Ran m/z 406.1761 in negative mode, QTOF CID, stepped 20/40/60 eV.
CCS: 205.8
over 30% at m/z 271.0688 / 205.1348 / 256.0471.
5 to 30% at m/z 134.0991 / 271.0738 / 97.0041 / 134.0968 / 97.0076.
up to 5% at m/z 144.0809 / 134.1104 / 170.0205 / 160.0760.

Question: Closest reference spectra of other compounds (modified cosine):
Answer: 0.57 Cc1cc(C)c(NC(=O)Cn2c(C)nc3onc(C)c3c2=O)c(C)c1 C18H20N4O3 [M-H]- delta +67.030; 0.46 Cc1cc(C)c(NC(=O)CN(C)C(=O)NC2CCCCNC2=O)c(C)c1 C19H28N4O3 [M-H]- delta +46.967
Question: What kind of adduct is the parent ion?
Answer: [M-H]-
Question: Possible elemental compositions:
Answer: C21H24F3N3O2 (+3.2 ppm), C10H24F3N9O5 (-4.6 ppm), C18H31ClFN3O2S (+5.9 ppm), C12H26N9O5P (+9.6 ppm); 107 CHNOPSFCl formulas within 10 ppm
Question: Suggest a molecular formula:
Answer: C21H24F3N3O2
Question: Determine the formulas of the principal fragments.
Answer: 256.0471 C11H7F3N2O2-; 205.1348 C12H17N2O-; 144.0809 C10H10N-; 134.0968 C9H12N-
Question: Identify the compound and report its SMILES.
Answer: Cc1cc(C)c(NC(=O)CN(C)C(=O)NCc2cccc(C(F)(F)F)c2)c(C)c1
